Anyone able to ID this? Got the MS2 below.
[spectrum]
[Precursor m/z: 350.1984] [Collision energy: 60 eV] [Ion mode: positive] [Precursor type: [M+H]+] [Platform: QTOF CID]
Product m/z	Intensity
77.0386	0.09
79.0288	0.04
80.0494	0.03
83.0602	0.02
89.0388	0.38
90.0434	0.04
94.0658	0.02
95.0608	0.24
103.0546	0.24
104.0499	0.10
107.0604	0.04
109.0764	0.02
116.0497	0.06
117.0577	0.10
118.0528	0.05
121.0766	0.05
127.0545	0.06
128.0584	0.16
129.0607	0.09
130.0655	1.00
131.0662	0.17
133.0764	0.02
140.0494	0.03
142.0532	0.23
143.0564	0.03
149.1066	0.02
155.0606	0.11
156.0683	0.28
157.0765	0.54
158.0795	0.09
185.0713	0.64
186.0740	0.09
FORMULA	C20H23N5O
SMILES	Cc1cc(C(=O)N2CCC(c3c[nH]nc3C)CC2)ccc1-n1cccn1
